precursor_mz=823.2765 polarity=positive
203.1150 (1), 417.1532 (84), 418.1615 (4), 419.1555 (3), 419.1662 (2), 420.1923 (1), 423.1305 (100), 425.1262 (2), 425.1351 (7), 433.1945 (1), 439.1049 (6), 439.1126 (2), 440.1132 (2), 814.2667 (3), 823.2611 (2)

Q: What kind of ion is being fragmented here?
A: [2M+Na]+
Q: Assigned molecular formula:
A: C24H20N2O4
Q: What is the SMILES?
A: C12C(=O)N(c3cccc(N4C(=O)C5C6C=CC(C6)C5C4=O)c3)C(=O)C1C1C=CC2C1
Q: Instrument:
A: Bruker timsTOF Pro 2
Q: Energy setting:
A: 20 eV
Q: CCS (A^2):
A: 281.8
